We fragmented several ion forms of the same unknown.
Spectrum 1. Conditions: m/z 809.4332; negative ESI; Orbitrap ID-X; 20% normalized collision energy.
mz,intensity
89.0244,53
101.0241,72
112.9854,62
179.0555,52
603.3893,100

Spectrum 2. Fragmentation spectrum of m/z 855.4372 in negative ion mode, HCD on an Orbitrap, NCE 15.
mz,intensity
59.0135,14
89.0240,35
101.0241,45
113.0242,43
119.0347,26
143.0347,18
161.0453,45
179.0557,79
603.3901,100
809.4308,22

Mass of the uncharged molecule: 810.4405 from 809.4332 as [M-H]-; 810.4390 from 855.4372 as [M+HCOO]-.
formula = C42H66O15
fragments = from the [M-H]- precursor, 603.3893 C35H55O8-; 179.0555 C6H11O6-; 101.0241 C4H5O3-; 89.0244 C3H5O3-
smiles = CC1CCC2(C(=O)OC3OC(CO)C(O)C(O)C3O)CCC3(C(=O)O)C(=CCC4C5(C)CCC(OC6OC(CO)C(O)C(O)C6O)C(C)(C)C5CCC43C)C2C1C
